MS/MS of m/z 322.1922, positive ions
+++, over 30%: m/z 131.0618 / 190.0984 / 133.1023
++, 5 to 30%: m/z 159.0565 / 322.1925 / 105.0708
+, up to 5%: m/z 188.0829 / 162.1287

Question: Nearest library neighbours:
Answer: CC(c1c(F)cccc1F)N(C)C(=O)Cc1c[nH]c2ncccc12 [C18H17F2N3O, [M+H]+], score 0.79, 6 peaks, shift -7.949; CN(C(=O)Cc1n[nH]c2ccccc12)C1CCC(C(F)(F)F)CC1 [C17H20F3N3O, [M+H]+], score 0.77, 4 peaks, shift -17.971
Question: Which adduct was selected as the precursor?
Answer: [M+H]+
Question: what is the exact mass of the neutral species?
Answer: 321.1841
Question: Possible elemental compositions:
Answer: C12H25ClFN7 (+1.6 ppm), C20H23N3O (+2.5 ppm), C13H20FN9 (+7.3 ppm); 17 CHNOPSFCl formulas within 10 ppm
Question: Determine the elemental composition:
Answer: C20H23N3O
Question: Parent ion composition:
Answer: C20H24N3O+
Question: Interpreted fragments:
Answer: 190.0984 C10H12N3O+, 188.0829 C10H10N3O+, 159.0565 C9H7N2O+, 133.1023 C10H13+, 131.0618 C8H7N2+, 105.0708 C8H9+
Question: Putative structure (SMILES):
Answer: Cc1ccc(C)c(C(C)N(C)C(=O)Cc2c[nH]c3ncccc23)c1
Question: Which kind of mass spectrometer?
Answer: Bruker timsTOF Pro 2
Question: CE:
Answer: 40 eV
Question: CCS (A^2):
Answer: 183.9
